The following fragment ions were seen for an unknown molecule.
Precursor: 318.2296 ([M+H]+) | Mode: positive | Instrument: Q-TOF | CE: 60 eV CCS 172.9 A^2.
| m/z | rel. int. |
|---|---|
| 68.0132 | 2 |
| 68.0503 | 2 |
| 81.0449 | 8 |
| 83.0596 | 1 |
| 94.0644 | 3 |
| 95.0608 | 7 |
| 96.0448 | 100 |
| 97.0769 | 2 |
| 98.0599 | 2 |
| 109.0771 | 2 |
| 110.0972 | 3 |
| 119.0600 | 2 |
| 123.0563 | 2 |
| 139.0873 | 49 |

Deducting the [M+H]+ adduct from the precursor gives 318.2296 - 1.0073 = 317.2223 Da.
We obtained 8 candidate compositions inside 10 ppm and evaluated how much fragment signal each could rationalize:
C14H28FN5O2 -1.2 ppm, 99%
C17H27N5O +2.4 ppm, 100%
C15H32N3O2P -2.8 ppm, 99%
C14H31N5OS -8.2 ppm, 98%
Coverage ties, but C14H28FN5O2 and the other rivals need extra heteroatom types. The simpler C17H27N5O is right (+2.4 ppm; RDBE 7).
Fragment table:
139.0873 C7H11N2O+, loss of C10H17N3
96.0448 C5H6NO+, loss of C12H22N4
95.0608 C5H7N2+, loss of C12H21N3O
94.0644 C6H8N+, loss of C11H20N4O
81.0449 C4H5N2+, loss of C13H23N3O
Which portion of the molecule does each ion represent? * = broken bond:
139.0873 *CN(C)Cc1cc(C)on1
96.0448 *Cc1cc(C)on1
95.0608 *C(*)c1ccnn1C
94.0644 *C1CCCN(C)C1*
Assigned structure N1(C)CCCC(CN(C)Cc2cc(C)on2)C1c1ccnn1C; molecular formula C17H27N5O.
